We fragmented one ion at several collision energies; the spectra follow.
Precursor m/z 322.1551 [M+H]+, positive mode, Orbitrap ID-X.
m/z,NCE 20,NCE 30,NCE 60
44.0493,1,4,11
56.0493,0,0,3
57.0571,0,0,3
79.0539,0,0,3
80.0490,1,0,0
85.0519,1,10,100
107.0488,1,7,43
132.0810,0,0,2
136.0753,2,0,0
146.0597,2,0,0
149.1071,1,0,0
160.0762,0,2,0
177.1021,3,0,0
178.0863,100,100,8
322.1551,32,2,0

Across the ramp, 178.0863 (C10H12NO2+) is the base peak at the low end and 85.0519 (C4H7NO+) at the high end.
Fragments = 178.0863 C10H12NO2+; 107.0488 C7H7O+; 85.0519 C4H7NO+; 44.0493 C2H6N+
Formula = C19H19N3O2
Smiles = O(CC(=O)NCCn1cc(-c2ccccc2)cn1)c1ccccc1
